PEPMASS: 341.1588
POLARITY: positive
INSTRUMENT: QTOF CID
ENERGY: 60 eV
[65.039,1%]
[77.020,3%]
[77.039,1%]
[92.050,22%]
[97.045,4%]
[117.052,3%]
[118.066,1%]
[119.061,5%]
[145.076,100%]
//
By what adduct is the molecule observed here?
[M+H]+
MONOISOTOPIC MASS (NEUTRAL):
340.1511
Formulas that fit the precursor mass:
C16H19F3N4O (+1.3 ppm), C13H21ClN8O (-3.4 ppm), C15H24ClF3N2O (-4.1 ppm), C13H26ClFN4OS (+4.5 ppm), C13H28N2O4S2 (+7.3 ppm); 53 CHNOPSFCl formulas within 10 ppm
Molecular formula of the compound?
C16H19F3N4O
Product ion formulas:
145.076 C9H9N2+, 119.061 C7H7N2+, 97.045 C6H6F+, 92.050 C6H6N+
Groups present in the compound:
urea, benzene ring, piperidine, imidazole, trifluoromethyl
Connectivity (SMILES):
CC(NC(=O)N1CCCC(C(F)(F)F)C1)c1nc2ccccc2[nH]1
